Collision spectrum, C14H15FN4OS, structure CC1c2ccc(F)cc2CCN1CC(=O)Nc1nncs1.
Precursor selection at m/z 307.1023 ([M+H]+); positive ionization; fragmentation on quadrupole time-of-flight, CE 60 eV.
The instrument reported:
109.045 1.00 <C7H6F+>; 149.077 0.44 <C10H10F+>; 134.053 0.19 <C9H7F+>; 129.070 0.11 <C10H9+>; 147.060 0.11 <C10H8F+>; 148.058 0.08; 128.062 0.08; 146.053 0.08 <C10H7F+>; 178.103 0.07 <C11H13FN+>; 102.012 0.07 <C2H4N3S+>; 133.045 0.06 <C9H6F+>; 127.054 0.06 <C10H7+>; 114.012 0.05 <C3H4N3S+>; 121.045 0.03 <C8H6F+>; 83.029 0.03; 163.080 0.03 <C10H10FN+>; 123.061 0.03 <C8H8F+>; 162.072 0.03 <C10H9FN+>; 103.054 0.02 <C8H7+>; 161.076 0.02 <C11H10F+>
